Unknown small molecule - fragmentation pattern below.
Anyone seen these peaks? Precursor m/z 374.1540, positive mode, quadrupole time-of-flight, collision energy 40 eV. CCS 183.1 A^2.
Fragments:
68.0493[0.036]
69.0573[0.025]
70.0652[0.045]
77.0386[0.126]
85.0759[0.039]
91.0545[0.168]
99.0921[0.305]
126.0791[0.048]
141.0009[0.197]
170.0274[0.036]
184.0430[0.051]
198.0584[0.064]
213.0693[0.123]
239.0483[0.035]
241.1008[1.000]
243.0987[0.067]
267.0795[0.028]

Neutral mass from [M+H]+: 374.1540 - 1.0073 = 373.1467 Da.
Exam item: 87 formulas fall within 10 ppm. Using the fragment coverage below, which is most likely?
C12H23N9OS2 +0.1 ppm, 100%
C17H17F2N7O +1.2 ppm, 100%
C19H23N3O3S +1.9 ppm, 100%
C11H19N9O6 +2.4 ppm, 100%
Fragment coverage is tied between C19H23N3O3S and C11H19N9O6; the assignment is C19H23N3O3S (+1.9 ppm, RDBE 10).
How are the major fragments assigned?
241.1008 C11H17N2O2S+, loss of C8H7NO
213.0693 C9H13N2O2S+, loss of C10H11NO
198.0584 C9H12NO2S+, loss of C10H12N2O
184.0430 C8H10NO2S+, loss of C11H14N2O
141.0009 C6H5O2S+, loss of C13H19N3O
126.0791 C6H10N2O+, loss of C13H14NO2S
99.0921 C5H11N2+, loss of C14H13NO3S
91.0545 C7H7+, loss of C12H17N3O3S; benzyl/tropylium
77.0386 C6H5+, loss of C13H19N3O3S; phenyl
Possible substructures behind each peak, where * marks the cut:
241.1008 *N1CCCN(S(=O)(=O)c2ccccc2)CC1
141.0009 *S(=O)(=O)c1ccccc1
126.0791 *C(=O)N1CCCN(*)CC1
99.0921 *N1CCCN(*)CC1
Assigned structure C(=O)(NCc1ccccc1)N1CCCN(S(=O)(=O)c2ccccc2)CC1; molecular formula C19H23N3O3S.
